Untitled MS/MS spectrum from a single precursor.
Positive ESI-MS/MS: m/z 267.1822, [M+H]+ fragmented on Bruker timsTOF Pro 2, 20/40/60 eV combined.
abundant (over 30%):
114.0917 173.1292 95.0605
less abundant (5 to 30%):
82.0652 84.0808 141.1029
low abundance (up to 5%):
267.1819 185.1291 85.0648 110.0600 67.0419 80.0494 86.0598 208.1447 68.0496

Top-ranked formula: C13H22N4O2
Structural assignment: C(OC)C1(C(=O)NC)CCCN1Cc1nc(C)c[nH]1
Proper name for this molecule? 2-(methoxymethyl)-N-methyl-1-[(4-methyl-1H-imidazol-2-yl)methyl]pyrrolidine-2-carboxamide
